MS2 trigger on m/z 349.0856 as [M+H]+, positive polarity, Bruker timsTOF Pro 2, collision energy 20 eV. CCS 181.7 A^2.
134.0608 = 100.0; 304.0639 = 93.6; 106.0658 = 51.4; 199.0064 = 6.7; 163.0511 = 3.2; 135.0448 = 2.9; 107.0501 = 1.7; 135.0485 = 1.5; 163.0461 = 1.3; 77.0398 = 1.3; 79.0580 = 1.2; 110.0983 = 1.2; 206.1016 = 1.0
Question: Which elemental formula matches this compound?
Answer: C16H16N2O5S
Question: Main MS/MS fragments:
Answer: 304.0639 C15H14NO4S+; 134.0608 C8H8NO+; 106.0658 C7H8N+
Question: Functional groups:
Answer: carboxylic acid; amide; sulfonamide; benzene ring
Question: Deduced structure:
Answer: Cc1cc(C(=O)O)ccc1S(=O)(=O)NC(C(N)=O)c1ccccc1
